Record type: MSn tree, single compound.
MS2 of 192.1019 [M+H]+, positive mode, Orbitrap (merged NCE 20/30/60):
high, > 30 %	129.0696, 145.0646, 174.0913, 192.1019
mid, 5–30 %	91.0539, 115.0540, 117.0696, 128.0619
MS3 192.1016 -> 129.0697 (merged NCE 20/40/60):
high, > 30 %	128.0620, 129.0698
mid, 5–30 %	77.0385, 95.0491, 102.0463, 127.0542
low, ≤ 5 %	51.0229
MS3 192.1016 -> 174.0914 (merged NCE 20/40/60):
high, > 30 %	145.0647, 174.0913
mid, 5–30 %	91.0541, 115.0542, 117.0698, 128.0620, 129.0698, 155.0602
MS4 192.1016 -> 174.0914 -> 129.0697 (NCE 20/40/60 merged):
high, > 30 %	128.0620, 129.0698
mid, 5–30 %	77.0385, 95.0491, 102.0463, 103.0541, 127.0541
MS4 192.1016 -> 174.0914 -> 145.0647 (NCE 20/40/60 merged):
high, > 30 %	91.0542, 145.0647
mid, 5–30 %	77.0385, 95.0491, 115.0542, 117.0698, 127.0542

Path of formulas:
C11H14NO2+ -(CH5NO2)-> C10H9+
C11H14NO2+ -(H2O)-> C11H12NO+ -(CH3NO)-> C10H9+
C11H14NO2+ -(H2O)-> C11H12NO+ -(CH3N)-> C10H9O+
Formula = C11H13NO2
Smiles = O=C(O)C1CNCC1c1ccccc1
